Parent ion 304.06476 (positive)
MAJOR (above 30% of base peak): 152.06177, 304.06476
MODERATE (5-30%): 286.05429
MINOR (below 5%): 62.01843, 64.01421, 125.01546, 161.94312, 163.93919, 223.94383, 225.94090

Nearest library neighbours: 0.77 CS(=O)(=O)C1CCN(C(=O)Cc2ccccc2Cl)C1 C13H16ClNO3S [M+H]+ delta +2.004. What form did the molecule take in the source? [M+H]+. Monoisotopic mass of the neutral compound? 303.0575. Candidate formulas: C15H11ClFN3O (+0.1 ppm), C10H16F3NO2S2 (+0.1 ppm), C8H19ClN3O3PS (+0.5 ppm), C12H12ClF2N3O2 (-3.7 ppm), C10H11ClF5N3 (+4.3 ppm); 22 CHNOPSFCl formulas within 5 ppm. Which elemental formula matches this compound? C15H11ClFN3O. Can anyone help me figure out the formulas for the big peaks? 286.05429 C15H10ClFN3+; 152.06177 C7H7FN3+. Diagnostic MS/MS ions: 125.01546 = chlorobenzyl. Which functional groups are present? amide, benzene ring, pyrazole, aryl fluoride, aryl chloride. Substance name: EDJ-MED-c8e7a002-13. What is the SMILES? O=C(Cc1cccc(Cl)c1)Nc1n[nH]c2cccc(F)c12. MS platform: Orbitrap ID-X. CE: NCE 20.
